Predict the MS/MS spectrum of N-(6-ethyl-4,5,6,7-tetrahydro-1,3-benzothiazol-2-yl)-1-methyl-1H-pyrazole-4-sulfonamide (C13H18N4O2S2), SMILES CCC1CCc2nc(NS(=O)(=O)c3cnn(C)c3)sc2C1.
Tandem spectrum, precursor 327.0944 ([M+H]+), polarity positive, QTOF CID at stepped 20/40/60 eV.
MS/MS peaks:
mz:327.095 | int:100 | ann:C13H19N4O2S2+; mz:182.088 | int:81 | ann:C9H14N2S+; mz:181.080 | int:2 | ann:C9H13N2S+; mz:126.025 | int:92 | ann:C5H6N2S+; mz:99.014 | int:9 | ann:C4H5NS+
